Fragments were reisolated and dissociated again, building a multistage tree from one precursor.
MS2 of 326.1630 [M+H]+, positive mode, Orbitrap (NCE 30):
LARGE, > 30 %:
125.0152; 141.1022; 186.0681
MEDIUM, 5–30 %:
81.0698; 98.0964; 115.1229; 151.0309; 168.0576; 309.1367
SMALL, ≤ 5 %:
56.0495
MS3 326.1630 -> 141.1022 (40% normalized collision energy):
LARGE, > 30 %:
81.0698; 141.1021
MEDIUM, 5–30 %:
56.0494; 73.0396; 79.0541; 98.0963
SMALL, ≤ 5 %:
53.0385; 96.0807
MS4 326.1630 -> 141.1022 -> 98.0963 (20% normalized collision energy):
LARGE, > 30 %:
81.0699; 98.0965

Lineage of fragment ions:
C16H25ClN3O2+ -(C9H12ClNO)-> C7H13N2O+ -(CHNO)-> C6H12N+
{"formula": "C16H24ClN3O2", "smiles": "NC1CCCC1CNC(=O)NCC(CO)c1ccc(Cl)cc1"}
